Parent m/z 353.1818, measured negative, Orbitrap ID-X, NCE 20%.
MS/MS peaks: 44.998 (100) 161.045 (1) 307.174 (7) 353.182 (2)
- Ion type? [M+HCOO]-
- Which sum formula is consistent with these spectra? C14H28O7
- Structure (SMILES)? CC(C)CCC(O)CCOC1OC(CO)C(O)C(O)C1O
